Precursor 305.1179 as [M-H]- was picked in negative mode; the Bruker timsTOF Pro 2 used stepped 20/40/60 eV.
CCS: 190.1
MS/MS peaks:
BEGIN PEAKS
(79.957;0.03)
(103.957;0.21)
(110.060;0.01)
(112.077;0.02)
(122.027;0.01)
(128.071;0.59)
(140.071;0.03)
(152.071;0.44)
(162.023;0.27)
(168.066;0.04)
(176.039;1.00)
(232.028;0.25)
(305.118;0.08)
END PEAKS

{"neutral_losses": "C4H11N (diethylamine) to 232.028", "formula": "C12H22N2O5S", "smiles": "CCN(CC)S(=O)(=O)CC(=O)N1CCCC(C(=O)O)C1", "name": "1-[2-(diethylsulfamoyl)acetyl]piperidine-3-carboxylic acid"}
